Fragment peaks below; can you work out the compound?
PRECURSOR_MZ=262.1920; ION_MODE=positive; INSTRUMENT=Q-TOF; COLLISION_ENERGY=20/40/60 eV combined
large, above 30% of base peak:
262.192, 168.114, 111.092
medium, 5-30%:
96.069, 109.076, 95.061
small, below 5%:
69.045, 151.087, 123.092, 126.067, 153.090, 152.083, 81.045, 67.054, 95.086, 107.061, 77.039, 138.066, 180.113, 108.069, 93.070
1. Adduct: [M+H]+
2. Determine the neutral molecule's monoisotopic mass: 261.1841
3. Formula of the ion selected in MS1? C15H24N3O+
4. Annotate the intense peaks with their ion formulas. 168.114 C8H14N3O+, 111.092 C6H11N2+, 109.076 C6H9N2+, 96.069 C5H8N2+, 95.061 C5H7N2+
5. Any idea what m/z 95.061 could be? C5H7N2+
6. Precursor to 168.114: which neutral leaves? C7H10
7. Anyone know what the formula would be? C15H23N3O
8. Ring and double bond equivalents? 6
9. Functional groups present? amide, imidazole
10. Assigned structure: CC(C)c1nccn1CC(=O)NC(C1CC1)C1CC1
